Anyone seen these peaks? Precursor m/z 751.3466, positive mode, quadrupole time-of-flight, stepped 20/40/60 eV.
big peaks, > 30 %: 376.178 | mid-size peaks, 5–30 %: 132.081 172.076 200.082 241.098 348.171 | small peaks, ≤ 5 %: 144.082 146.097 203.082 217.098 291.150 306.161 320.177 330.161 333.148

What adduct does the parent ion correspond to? [2M+H]+
Which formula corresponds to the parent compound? C21H21N5O2
Formula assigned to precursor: C42H43N10O4+
Give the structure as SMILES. Cc1ccc(-n2nnc(C(=O)Nc3ccc4c(c3)C(=O)N(C)CC4)c2C)cc1
